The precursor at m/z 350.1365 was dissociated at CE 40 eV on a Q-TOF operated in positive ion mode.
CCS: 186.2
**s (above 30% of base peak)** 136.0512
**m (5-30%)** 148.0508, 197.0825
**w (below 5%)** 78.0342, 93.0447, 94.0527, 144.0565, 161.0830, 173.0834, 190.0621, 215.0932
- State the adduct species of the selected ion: [M+H]+
- Which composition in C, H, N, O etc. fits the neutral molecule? C17H15N7O2
- Record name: 3-{3-oxo-2H,3H-[1,2,4]triazolo[4,3-a]pyridin-2-yl}-N-[4-(2H-1,2,3-triazol-2-yl)phenyl]propanamide
- Write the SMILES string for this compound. O=C(CCn1nc2ccccn2c1=O)Nc1ccc(-n2nccn2)cc1
